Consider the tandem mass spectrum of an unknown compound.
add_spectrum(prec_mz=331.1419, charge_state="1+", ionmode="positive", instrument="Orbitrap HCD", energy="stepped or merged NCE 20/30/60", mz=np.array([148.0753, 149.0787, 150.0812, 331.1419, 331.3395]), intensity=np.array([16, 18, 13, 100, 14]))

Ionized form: [M+Na]+. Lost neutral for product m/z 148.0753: C5H12N4NaS. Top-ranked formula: C12H20N8S. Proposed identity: N4-(BUTAN-2-YL)-N2,N2-DIMETHYL-6-[3-(METHYLSULFANYL)-1H-1,2,4-TRIAZOL-1-YL]-1,3,5-TRIAZINE-2,4-DIAMINE. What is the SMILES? c1nc(SC)nn1-c1nc(NC(C)CC)nc(N(C)C)n1.
